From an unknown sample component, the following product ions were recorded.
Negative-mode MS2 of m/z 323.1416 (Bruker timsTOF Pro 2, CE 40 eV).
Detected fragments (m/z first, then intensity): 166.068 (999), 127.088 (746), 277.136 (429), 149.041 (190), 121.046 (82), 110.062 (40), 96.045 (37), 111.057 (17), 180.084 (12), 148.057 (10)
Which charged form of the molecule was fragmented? [M+HCOO]-. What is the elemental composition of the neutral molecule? C15H19FN2O2. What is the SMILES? CC1(CNC(=O)CCc2ccc(F)cc2)CCC(=O)N1.
